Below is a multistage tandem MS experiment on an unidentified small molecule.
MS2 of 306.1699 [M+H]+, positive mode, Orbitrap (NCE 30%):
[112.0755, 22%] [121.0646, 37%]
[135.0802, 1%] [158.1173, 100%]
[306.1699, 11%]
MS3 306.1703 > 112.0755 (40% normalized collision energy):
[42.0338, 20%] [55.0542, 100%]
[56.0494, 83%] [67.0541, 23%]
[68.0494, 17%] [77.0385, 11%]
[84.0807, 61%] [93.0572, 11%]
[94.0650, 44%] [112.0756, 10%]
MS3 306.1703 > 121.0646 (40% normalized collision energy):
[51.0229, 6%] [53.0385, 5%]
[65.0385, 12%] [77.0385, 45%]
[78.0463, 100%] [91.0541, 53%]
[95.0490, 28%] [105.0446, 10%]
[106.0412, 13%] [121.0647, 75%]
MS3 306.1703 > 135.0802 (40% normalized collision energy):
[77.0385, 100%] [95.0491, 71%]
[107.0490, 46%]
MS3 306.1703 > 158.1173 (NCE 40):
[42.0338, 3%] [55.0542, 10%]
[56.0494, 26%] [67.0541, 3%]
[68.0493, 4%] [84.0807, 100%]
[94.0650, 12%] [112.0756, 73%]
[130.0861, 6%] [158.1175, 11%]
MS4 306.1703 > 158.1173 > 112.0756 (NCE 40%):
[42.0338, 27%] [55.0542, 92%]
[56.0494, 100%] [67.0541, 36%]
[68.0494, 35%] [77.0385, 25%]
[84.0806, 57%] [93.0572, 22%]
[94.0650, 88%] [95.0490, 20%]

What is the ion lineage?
C17H24NO4+ -(C11H14O3)-> C6H10NO+
C17H24NO4+ -(C9H15NO3)-> C8H9O+
C17H24NO4+ -(C9H8O2)-> C8H16NO2+ -(C2H6O)-> C6H10NO+
Question: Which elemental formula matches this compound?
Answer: C17H23NO4
Question: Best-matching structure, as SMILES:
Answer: CCOC(=O)C1CCN(C(=O)Cc2ccc(OC)cc2)CC1
